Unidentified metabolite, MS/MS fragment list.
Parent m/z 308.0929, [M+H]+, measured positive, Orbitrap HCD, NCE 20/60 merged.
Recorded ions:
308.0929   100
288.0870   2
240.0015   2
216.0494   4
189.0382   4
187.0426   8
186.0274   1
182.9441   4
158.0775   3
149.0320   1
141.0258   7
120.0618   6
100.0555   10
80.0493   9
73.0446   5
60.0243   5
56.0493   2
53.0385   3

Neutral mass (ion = [M+H]+): 308.0929 - 1.0073 = 307.0856 Da.
At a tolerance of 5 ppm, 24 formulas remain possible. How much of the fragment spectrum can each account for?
C11H10F5N5 0.0 ppm, 82%
C13H16F3NO2S +0.8 ppm, 79%
C16H15F2NOS +4.5 ppm, 74%
Record: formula C11H10F5N5; mass accuracy 0.0 ppm; RDBE 7; chosen by fragment support.
Annotated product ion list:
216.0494 C7H5F3N5+, loss of C4H6F2
189.0382 C6H4F3N4+, loss of C5H7F2N
120.0618 C5H8F2N+, loss of C6H3F3N4
100.0555 C5H7FN+, loss of C6H4F4N4
80.0493 C5H6N+, loss of C6H5F5N4
73.0446 C4H6F+, loss of C7H5F4N5
With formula C11H10F5N5, the structure that explains the spectrum is FC1(F)CCN(c2ccc3nnc(C(F)(F)F)n3n2)CC1.
